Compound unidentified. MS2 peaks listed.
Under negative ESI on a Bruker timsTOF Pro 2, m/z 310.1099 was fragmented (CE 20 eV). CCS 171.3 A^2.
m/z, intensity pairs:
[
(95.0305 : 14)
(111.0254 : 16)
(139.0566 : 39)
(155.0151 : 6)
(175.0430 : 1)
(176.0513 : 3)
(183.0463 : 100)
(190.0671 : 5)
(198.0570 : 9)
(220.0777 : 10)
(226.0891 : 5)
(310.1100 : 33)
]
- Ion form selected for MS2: [M-H]-
- Write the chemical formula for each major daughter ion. 226.0891 C11H13FNO3-; 220.0777 C12H11FNO2-; 198.0570 C9H9FNO3-; 190.0671 C11H9FNO-; 176.0513 C10H7FNO-; 139.0566 C8H8FO-; 111.0254 C6H4FO-; 95.0305 C6H4F-
- What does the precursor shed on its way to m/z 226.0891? C4H4O2
- What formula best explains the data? C15H18FNO5
- double_bond_equivalents: 7
- Which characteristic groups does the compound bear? carboxylic acid; amide; benzene ring; morpholine; aryl fluoride
- What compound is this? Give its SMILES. CCOc1c(F)cccc1C(=O)N1CCOC(CC(=O)O)C1
- What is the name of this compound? 2-[4-(2-ethoxy-3-fluorobenzoyl)morpholin-2-yl]acetic acid
